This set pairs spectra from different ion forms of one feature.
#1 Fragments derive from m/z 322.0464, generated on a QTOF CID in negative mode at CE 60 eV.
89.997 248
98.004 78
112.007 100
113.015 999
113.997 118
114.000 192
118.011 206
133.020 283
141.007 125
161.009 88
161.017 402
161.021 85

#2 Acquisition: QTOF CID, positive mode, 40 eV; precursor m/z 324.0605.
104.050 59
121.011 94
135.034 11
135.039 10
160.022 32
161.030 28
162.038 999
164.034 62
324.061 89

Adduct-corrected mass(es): 323.0537 from 322.0464 as [M-H]-, 323.0532 from 324.0605 as [M+H]+.
{"formula": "C17H10FN3OS", "fragments": "from the [M+H]+ precursor, 104.050 C7H6N+", "smiles": "N#Cc1cc(F)ccc1NC(=O)c1cnc(-c2ccccc2)s1", "name": "N-(2-cyano-4-fluorophenyl)-2-phenyl-1,3-thiazole-5-carboxamide"}
